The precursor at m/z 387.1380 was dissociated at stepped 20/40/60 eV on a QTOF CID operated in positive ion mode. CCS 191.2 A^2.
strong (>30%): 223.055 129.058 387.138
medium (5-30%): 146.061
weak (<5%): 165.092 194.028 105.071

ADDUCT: [M+H]+
CANDIDATE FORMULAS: C20H20ClFN4O (-0.6 ppm), C14H28Cl2N4O2S (-0.7 ppm), C20H22N2O4S (+1.8 ppm), C14H25Cl2FN4O3 (+5.0 ppm), C20H23ClN4S (-6.4 ppm); 142 CHNOPSFCl formulas within 10 ppm
FORMULA: C20H22N2O4S
FRAGMENTS: 146.061 C9H8NO+, 129.058 C9H7N+
SMILES: COCC(c1ccc(OC)cc1)N(C)S(=O)(=O)c1cccc2cnccc12
